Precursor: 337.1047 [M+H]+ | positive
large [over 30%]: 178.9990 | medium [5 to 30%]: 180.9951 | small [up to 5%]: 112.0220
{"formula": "C16H20N2O2S2", "precursor_ion": "C16H21N2O2S2+", "fragments": "178.9990 C9H7S2+", "groups": "urea, thiophene", "smiles": "O=C(NCCC1CCCO1)NC(c1cccs1)c1cccs1", "instrument": "Bruker timsTOF Pro 2", "collision_energy": "20 eV", "ccs": "176.1"}
